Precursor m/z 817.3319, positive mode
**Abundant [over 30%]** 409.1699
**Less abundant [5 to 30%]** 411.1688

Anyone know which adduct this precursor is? [2M+H]+. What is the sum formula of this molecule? C22H24N4O2S. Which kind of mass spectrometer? Bruker timsTOF Pro 2. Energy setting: 20 eV. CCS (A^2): 274.6.
